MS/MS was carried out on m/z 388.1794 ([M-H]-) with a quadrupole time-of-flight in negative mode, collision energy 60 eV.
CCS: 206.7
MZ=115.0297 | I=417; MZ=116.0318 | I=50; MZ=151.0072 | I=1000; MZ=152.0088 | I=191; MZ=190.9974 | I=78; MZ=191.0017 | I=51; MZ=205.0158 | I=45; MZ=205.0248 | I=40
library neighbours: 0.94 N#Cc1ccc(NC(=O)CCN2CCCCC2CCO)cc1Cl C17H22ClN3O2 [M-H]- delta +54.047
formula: C21H28ClN3O2
fragments: 205.0158 C10H6ClN2O-, 191.0017 C9H4ClN2O-, 151.0072 C7H4ClN2-, 115.0297 C7H3N2-
smiles: N#Cc1ccc(NC(=O)CCN2CCCCC2C2CCCCC2O)cc1Cl
